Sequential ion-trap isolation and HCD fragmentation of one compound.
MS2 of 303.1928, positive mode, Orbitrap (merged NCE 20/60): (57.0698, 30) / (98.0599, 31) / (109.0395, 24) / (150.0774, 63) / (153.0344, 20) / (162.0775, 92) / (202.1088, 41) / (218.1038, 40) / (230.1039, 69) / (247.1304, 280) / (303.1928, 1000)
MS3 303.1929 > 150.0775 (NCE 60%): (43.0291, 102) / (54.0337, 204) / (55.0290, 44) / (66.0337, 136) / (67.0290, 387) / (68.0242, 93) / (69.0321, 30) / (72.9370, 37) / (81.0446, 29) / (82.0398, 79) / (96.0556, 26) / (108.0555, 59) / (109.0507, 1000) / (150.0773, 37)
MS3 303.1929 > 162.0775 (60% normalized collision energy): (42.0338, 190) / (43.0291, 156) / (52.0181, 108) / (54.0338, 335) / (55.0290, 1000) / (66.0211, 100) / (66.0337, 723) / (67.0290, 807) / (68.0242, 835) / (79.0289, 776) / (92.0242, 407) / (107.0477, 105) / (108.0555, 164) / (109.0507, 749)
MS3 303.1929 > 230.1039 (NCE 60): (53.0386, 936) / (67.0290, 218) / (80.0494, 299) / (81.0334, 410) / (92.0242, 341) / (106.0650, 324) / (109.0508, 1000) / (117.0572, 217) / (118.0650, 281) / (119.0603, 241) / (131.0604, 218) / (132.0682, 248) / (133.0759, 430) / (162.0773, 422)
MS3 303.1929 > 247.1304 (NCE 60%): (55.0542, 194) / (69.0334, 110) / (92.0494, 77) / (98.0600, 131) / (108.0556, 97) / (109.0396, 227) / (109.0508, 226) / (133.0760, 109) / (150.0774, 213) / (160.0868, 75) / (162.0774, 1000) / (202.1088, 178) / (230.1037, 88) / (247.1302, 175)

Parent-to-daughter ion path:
C15H23N6O+ -(C9H15NO)-> C6H8N5+
C15H23N6O+ -(C8H15NO)-> C7H8N5+
C15H23N6O+ -(C4H11N)-> C11H12N5O+
C15H23N6O+ -(C4H8)-> C11H15N6O+
adduct	[M+H]+
formula	C15H22N6O
smiles	Cc1cc(N2CCC(C(=O)NC(C)(C)C)C2)n2ncnc2n1
